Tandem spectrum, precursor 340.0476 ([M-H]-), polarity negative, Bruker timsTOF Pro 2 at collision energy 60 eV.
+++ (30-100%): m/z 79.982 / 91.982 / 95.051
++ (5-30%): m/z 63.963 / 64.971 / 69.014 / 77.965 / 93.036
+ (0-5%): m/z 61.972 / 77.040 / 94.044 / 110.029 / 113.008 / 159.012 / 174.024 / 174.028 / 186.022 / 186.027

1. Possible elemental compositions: C12H14F3NO5S (+1.2 ppm), C9H19Cl2F2N3O2S (+1.7 ppm), C12H13Cl2N7O (-2.9 ppm); 96 CHNOPSFCl formulas within 10 ppm
2. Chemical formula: C12H14F3NO5S
3. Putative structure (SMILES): Cc1cc(S(=O)(=O)N2CC(C(=O)O)C(C(F)(F)F)C2)c(C)o1
4. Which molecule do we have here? (3S,4S)-1-[(2,5-dimethylfuran-3-yl)sulfonyl]-4-(trifluoromethyl)pyrrolidine-3-carboxylic acid
